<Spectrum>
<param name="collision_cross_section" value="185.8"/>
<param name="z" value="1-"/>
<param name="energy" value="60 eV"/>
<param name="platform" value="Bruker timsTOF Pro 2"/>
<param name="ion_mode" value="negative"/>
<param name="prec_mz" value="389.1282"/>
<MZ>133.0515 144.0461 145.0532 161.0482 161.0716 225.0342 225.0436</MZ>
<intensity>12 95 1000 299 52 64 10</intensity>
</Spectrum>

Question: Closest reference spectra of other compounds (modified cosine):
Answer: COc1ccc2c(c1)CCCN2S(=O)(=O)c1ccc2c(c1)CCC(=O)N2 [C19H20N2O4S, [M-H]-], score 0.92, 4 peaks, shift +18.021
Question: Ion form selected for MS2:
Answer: [M-H]-
Question: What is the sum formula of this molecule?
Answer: C18H22N4O4S
Question: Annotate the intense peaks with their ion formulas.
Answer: 225.0342 C9H9N2O3S-; 161.0716 C9H9N2O-; 144.0461 C9H6NO-
Question: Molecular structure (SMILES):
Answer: C1CC(=O)Nc2ccc(S(=O)(=O)N3CC(CO)C(c4cnn(C)c4)C3)cc21
